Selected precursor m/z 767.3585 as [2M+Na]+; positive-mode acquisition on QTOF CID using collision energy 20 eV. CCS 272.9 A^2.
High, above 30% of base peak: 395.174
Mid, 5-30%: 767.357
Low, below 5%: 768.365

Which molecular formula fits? C24H24N2O2
Main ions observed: 395.174 C24H24N2NaO2+
rdbe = 14
